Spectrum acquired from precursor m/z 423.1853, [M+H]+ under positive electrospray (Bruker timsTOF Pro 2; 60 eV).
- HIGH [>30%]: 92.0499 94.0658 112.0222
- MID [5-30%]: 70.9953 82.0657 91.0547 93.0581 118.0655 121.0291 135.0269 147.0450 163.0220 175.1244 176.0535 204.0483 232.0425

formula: C23H26N4O2S
smiles: Cc1nc(COc2cccc(C(=O)NC3CCN(Cc4cccnc4)CC3)c2)cs1
